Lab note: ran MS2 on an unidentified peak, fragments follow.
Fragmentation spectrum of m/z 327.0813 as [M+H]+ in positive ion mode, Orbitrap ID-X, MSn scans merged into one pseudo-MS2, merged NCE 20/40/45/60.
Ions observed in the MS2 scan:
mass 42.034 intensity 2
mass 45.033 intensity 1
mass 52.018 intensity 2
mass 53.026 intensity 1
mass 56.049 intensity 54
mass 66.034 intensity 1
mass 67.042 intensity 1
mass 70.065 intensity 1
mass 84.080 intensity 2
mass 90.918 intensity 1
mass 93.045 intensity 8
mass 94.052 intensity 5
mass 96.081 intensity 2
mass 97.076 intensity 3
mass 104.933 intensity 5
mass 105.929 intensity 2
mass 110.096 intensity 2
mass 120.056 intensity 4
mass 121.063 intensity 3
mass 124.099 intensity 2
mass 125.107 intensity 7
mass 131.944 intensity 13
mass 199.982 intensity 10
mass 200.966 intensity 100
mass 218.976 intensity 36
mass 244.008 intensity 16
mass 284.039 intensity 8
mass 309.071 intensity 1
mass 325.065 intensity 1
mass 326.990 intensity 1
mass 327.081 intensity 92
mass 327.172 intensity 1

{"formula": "C13H19BrN4O", "rdbe": "6", "groups": "amide; tertiary amine; piperazine; pyrrolidine; pyrazole; aryl bromide", "smiles": "N12CCCC1CN(C(=O)c1nn(C)c(C)c1Br)CC2"}
